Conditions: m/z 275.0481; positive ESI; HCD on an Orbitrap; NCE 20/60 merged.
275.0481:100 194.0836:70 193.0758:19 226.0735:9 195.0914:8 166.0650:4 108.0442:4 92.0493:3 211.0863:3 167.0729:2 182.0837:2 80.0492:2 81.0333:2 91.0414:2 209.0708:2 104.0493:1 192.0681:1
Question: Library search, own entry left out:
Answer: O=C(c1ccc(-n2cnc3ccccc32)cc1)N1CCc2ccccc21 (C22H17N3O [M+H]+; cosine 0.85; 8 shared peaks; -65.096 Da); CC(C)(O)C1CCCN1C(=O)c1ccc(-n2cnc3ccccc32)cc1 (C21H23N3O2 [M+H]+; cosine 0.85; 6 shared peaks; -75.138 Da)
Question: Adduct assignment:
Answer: [M+H]+
Question: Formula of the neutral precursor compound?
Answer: C13H10N2O3S
Question: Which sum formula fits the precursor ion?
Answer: C13H11N2O3S+
Question: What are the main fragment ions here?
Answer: 195.0914 C13H11N2+, 194.0836 C13H10N2+, 193.0758 C13H9N2+
Question: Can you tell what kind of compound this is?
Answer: Organoheterocyclic compounds > Benzimidazoles > Phenylbenzimidazoles
Question: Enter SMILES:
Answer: O=S(=O)(O)c1ccc2nc(-c3ccccc3)[nH]c2c1
Question: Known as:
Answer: Ensulizole
